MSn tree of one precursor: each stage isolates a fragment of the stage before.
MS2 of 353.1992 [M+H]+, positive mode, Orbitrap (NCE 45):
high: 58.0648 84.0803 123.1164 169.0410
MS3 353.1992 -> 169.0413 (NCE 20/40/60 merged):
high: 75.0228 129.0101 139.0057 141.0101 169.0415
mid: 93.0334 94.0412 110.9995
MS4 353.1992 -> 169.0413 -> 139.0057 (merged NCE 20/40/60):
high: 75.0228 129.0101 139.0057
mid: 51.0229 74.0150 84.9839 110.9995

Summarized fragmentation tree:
C19H30ClN2O2+ -(C10H20N2O)-> C9H10ClO+
1. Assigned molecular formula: C19H29ClN2O2
2. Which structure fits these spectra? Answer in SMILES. CC1(C)CC(NC(=O)C(C)(C)Oc2ccc(Cl)cc2)CC(C)(C)N1
